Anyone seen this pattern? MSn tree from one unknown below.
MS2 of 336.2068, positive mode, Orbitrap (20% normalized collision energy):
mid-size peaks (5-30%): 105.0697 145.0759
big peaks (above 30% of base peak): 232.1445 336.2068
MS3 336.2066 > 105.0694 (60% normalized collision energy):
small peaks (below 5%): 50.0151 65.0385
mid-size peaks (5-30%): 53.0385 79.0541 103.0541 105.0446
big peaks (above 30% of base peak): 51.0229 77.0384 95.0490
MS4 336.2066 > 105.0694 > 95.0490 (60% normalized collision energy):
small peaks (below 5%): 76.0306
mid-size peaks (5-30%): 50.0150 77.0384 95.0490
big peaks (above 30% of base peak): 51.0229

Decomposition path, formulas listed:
C21H26N3O+ -(C13H17N3O)-> C8H9+
Question: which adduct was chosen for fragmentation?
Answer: [M+H]+
Question: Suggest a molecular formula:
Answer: C21H25N3O
Question: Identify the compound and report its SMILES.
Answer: CC(C)C(=O)NCCc1nc2ccccc2n1C(C)c1ccccc1
